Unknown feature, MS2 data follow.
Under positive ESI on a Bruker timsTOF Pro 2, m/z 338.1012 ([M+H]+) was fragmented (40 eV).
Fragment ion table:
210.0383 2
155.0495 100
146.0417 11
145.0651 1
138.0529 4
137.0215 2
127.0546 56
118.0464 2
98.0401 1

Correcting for [M+H]+, the parent compound comes out at 338.1012 - 1.0073 = 337.0939 Da.
Mass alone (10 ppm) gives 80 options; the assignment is C17H14F3NO3, error +4.0 ppm, RDBE 10.
Fragments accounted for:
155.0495 C11H7O+, loss of C6H8F3NO2
146.0417 C6H6F2NO+, loss of C11H9FO2
138.0529 C5H7F3N+, loss of C12H8O3
127.0546 C10H7+, loss of C7H8F3NO3
Spectrum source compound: O=C(c1ccc2ccccc2c1)N1CCC(C(=O)O)(C(F)(F)F)C1, C17H14F3NO3.
